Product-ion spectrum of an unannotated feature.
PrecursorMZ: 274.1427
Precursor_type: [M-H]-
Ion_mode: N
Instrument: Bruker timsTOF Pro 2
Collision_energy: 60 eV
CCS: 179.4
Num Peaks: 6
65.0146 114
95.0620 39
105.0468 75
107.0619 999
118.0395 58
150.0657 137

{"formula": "C12H17N7O", "groups": "amide, imidazole", "smiles": "CCCC(NC(=O)c1cn2c(n1)CCC2)c1nnn[nH]1"}
